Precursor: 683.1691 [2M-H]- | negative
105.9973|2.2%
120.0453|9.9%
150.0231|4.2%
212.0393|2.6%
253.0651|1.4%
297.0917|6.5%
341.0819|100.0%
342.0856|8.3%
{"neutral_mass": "342.0886", "formula": "C14H18N2O6S", "fragments": "297.0917 C13H17N2O4S-; 150.0231 C4H8NO3S-; 120.0453 C7H6NO-", "smiles": "O=C(O)c1ccc(C(=O)NCCS(=O)(=O)N2CCOCC2)cc1", "instrument": "Bruker timsTOF Pro 2", "collision_energy": "20/40/60 eV combined", "ccs": "257.3"}
